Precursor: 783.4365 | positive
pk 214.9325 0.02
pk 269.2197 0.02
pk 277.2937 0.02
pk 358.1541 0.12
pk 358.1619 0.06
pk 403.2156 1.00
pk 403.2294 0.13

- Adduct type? [2M+Na]+
- Which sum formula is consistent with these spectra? C19H32N4O2S
- formula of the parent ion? C38H64N8NaO4S2+
- Unsaturation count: 6
- Which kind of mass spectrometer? Bruker timsTOF Pro 2
- CE: 60 eV
- Collision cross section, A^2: 274.8
